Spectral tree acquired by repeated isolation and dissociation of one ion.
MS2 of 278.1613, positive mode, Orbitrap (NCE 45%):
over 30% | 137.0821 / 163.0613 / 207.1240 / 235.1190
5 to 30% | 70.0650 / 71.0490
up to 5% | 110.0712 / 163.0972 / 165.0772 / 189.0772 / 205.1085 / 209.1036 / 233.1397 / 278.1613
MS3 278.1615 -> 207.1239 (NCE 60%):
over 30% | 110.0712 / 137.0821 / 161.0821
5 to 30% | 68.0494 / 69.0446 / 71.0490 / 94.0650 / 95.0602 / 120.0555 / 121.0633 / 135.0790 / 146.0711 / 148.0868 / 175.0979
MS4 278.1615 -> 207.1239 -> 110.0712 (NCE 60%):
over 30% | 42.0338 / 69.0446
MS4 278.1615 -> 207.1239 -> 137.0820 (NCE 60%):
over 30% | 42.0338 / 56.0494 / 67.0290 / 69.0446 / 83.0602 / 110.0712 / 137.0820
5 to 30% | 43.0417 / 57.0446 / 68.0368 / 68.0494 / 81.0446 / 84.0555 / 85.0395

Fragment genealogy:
C13H20N5O2+ -(C3H5NO)-> C10H15N4O+ -(C4H6O)-> C6H9N4+
Adduct	[M+H]+
Formula	C13H19N5O2
Smiles	O=C(Nc1cnc(N2CCNCC2)nc1)C1CCCO1
